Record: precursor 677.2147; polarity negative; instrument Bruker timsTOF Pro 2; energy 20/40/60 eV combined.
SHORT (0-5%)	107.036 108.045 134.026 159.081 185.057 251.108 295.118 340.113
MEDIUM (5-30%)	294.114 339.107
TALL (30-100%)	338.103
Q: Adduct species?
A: [2M-H]-
Q: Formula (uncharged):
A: C19H17NO5
Q: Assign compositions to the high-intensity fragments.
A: 338.103 C19H16NO5-, 294.114 C18H16NO3-
Q: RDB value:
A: 12
Q: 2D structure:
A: O=C(O)c1cc(NC(=O)C2CC23CCOc2ccccc23)ccc1O
Q: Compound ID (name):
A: 5-({2,3-dihydrospiro[1-benzopyran-4,1'-cyclopropan]-3'-yl}amido)-2-hydroxybenzoic acid
